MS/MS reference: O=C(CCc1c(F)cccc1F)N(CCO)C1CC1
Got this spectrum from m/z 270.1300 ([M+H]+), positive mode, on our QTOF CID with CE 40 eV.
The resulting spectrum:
m/z (Th)     Height       ion
84.081       15           C5H10N+
101.039      29           C8H5+
102.092      27           C5H12NO+
121.046      41
127.036      38           C7H5F2+
141.051      100          C8H7F2+
CCS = 154.8
